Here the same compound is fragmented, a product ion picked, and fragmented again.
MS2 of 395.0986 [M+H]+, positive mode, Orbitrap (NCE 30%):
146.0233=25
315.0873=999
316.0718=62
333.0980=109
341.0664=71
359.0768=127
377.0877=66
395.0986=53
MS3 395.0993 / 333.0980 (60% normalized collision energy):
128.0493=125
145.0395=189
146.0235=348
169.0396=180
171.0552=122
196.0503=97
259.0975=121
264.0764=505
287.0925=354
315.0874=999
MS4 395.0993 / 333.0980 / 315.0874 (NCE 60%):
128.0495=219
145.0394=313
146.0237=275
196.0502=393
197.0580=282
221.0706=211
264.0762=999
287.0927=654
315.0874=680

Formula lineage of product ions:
C19H15N4O6+, minus CH2O3 gives C18H13N4O3+, minus H2O gives C18H11N4O2+
MolecularFormula:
C19H14N4O6
Structure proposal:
O=C(O)c1cc(Nc2ccccc2C(=O)O)nc(Nc2ccccc2C(=O)O)n1
